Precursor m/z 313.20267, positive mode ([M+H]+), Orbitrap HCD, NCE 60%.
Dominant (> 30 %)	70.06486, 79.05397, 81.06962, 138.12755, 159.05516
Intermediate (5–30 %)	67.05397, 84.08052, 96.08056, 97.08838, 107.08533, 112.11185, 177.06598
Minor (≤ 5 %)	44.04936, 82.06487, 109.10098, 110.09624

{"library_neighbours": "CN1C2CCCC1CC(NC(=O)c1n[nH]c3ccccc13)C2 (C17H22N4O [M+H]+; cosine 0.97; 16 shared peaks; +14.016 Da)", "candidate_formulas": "C18H24N4O (+1.2 ppm), C15H25FN4O2 (-2.4 ppm), C8H22F2N10O (+2.5 ppm); 10 CHNOPSFCl formulas within 5 ppm", "formula": "C18H24N4O", "groups": "amide; tertiary amine; benzene ring; piperidine; pyrazole", "smiles": "n1c(C(=O)NC2CC3CCCC(C2)N3C)c2ccccc2n1C", "name": "granisetron"}
